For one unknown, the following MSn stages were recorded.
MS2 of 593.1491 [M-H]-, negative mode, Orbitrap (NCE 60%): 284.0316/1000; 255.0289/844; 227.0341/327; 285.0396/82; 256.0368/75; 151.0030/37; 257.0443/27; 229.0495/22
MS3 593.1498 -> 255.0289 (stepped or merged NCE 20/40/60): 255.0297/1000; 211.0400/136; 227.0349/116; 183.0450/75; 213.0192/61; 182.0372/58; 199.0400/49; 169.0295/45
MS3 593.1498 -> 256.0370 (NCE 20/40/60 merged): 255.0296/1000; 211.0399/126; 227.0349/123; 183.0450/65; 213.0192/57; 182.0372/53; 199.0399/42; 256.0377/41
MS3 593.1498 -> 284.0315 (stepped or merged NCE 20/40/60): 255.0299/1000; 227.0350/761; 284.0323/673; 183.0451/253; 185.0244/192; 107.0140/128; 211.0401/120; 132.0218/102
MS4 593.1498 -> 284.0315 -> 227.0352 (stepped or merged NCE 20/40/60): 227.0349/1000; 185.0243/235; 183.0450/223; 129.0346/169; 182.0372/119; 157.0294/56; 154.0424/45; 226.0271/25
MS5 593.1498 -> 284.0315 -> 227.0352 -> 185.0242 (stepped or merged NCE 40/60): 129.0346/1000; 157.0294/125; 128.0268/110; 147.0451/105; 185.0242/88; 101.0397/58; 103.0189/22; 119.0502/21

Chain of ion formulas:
C27H29O15- -(C13H22O10)-> C14H7O5-
C27H29O15- -(C13H21O10)-> C14H8O5-
C27H29O15- -(C12H21O9)-> C15H8O6-
Deduce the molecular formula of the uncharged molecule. C27H30O15. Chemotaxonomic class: Phenylpropanoids and polyketides > Flavonoids > Flavonoid glycosides. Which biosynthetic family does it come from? Shikimates and Phenylpropanoids / Flavonoids / Flavonols. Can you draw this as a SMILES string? CC1OC(OC2C(Oc3c(-c4ccc(O)cc4)oc4cc(O)cc(O)c4c3=O)OC(CO)C(O)C2O)C(O)C(O)C1O. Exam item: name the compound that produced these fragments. Kaempferol-3-glucorhamnoside.
